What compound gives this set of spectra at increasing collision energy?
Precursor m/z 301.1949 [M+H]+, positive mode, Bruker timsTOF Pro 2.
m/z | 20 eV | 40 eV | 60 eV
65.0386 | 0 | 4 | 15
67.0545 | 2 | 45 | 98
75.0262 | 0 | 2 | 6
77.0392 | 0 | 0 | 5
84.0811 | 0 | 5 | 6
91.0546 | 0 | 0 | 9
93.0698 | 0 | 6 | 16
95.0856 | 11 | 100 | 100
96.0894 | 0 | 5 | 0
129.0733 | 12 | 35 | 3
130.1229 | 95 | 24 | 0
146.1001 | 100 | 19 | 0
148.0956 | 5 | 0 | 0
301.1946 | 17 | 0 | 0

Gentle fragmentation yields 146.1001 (C7H16NS+) as the main ion, while stronger fragmentation makes 95.0856 (C7H11+) the main ion.
formula	C15H28N2O2S
smiles	CCSC1CCC(NC(=O)NC2CCCCC2CO)C1
